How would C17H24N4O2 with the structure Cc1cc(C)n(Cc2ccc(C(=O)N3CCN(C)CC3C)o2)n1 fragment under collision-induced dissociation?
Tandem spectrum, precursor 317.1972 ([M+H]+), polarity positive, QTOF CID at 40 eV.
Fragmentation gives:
Intense, over 30% | 81.0334 [C5H5O+] / 111.0921 [C6H11N2+]
Moderate, 5 to 30% | 70.0651 [C4H8N+] / 95.0494 [C6H7O+] / 96.0685 [C5H8N2+] / 97.0761 [C5H9N2+] / 113.1076 [C6H13N2+]
Faint, up to 5% | 84.0809 [C5H10N+] / 109.0288 [C6H5O2+] / 135.0920 [C8H11N2+] / 139.0866 [C7H11N2O+] / 193.1331 [C11H17N2O+]
CCS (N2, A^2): 178.3
